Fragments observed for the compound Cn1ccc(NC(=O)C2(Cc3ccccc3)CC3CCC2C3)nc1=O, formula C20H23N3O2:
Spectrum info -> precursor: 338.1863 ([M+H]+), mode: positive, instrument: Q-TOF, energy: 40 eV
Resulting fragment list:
Mass Abundance Annotation
79.055 0.118 C6H7+
81.071 0.562 C6H9+
91.055 0.851 C7H7+
105.071 0.118 C8H9+
117.070 1.000 C9H9+
129.070 0.258 C10H9+
143.086 0.748
185.133 0.727 C14H17+
CCS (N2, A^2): 180.3
